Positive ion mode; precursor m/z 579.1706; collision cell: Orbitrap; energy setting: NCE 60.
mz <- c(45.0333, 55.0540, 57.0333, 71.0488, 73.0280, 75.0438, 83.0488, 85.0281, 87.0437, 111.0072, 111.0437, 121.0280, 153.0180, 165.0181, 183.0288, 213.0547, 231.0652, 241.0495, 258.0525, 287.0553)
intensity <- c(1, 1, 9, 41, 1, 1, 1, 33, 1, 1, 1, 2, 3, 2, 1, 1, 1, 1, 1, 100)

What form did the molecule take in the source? [M+H]+
What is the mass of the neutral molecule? 578.1636
Any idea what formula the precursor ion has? C27H31O14+
What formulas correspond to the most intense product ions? 287.0553 C15H11O6+; 153.0180 C7H5O4+; 85.0281 C4H5O2+; 71.0488 C4H7O+; 57.0333 C3H5O+
Can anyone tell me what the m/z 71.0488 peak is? C4H7O+
Precursor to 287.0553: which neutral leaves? C12H20O8
Identify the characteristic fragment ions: 153.0180 = flavonoid A-ring RDA ion (1,3A+)
Based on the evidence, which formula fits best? C27H30O14
Ring/double-bond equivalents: 13
What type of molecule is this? Flavonoid glycosides
Origin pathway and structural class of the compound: Shikimates and Phenylpropanoids / Flavonoids
Groups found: phenol; alcohol; glycoside; benzene ring
Can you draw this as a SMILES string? CC1OC(Oc2cc(O)c3c(=O)c(OC4OC(C)C(O)C(O)C4O)c(-c4ccc(O)cc4)oc3c2)C(O)C(O)C1O
What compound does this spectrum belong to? Kaempferitrin
